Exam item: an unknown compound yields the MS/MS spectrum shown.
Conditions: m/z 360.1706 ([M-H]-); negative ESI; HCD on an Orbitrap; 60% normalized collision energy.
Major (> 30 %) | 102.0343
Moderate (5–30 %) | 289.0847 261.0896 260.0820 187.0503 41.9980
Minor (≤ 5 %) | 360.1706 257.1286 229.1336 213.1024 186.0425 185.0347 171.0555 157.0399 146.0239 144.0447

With [M-H]- as the ion type, we get M = 360.1706 + 1.0073 = 361.1779.
Exam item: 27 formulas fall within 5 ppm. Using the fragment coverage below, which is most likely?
C17H24ClN7 -0.8 ppm, 77%
C15H20FN9O +1.1 ppm, 81%
C22H23N3O2 -3.2 ppm, 100%
C14H25ClFN7O -4.0 ppm, 83%
C22H23N3O2 is favoured by the fragmentation data (-3.2 ppm; RDBE 13).
The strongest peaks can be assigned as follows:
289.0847 C17H11N3O2-, loss of C5H11
260.0820 C16H10N3O-, loss of C6H12O
187.0503 C10H7N2O2-, loss of C12H15N
102.0343 C7H4N-, loss of C15H18N2O2
41.9980 CNO-, loss of C21H22N2O; cyanate
Assign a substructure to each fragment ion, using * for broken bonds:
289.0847 *N1C(=O)CCc2cc(NC(=O)c3ccc(C#N)cc3)ccc21
187.0503 *C(=O)Nc1ccc2c(c1)CCC(=O)N2*
102.0343 *c1ccc(C#N)cc1
These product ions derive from c12ccc(NC(=O)c3ccc(C#N)cc3)cc1CCC(=O)N2CCC(C)C, molecular formula C22H23N3O2.
